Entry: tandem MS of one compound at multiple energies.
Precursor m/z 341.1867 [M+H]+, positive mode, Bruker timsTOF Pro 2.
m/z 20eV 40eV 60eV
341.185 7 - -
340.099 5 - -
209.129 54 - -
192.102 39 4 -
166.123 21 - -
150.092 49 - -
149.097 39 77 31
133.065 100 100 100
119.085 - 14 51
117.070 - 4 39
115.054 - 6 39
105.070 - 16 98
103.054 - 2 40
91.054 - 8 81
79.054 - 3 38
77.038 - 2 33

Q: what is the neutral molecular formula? C20H24N2O3. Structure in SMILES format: COc1ccc(C)cc1CCNC(=O)NC1c2ccccc2CC1O.
